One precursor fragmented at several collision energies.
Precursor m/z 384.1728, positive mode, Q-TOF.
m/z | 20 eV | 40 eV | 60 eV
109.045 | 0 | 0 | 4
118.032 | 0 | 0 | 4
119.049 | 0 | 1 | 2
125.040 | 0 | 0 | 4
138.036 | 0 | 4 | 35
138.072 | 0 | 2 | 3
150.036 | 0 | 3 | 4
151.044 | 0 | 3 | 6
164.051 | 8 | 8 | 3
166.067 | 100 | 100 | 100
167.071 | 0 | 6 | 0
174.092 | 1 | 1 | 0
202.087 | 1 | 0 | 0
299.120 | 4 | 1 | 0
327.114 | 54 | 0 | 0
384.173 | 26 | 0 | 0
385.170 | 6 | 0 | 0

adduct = [M+H]+
fragments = 327.114 C18H16FN2O3+; 166.067 C9H9FNO+; 138.036 C7H5FNO+
formula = C21H22FN3O3
smiles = O=C(CN1CCOc2cccc(F)c21)NCc1cccc(C(=O)NC2CC2)c1
name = N-cyclopropyl-3-{[2-(5-fluoro-3,4-dihydro-2H-1,4-benzoxazin-4-yl)acetamido]methyl}benzamide
